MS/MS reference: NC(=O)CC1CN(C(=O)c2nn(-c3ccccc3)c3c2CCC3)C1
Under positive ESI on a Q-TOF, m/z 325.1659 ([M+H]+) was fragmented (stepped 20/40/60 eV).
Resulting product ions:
77.039:3[C6H5+] 98.061:3[C5H8NO+] 116.071:9 117.058:8 143.074:3 155.061:4[C10H7N2+] 183.092:3[C12H11N2+] 211.087:100[C13H11N2O+] 307.156:6[C18H19N4O+] 308.141:3[C18H18N3O2+] 325.166:40[C18H21N4O2+]
CCS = 258.2
